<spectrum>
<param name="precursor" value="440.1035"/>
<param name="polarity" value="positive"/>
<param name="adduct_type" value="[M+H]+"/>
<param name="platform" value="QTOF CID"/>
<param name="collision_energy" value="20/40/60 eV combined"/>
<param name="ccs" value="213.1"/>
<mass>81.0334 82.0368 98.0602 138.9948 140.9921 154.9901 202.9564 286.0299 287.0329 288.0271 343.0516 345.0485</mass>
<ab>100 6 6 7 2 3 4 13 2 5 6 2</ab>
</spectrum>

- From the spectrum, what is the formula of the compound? C19H22ClN3O5S
- Resolved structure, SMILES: O=C(CNC(=O)c1cc(S(=O)(=O)N2CCCCC2)ccc1Cl)NCc1ccco1
- Structure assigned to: 2-{[2-chloro-5-(piperidine-1-sulfonyl)phenyl]formamido}-N-[(furan-2-yl)methyl]acetamide
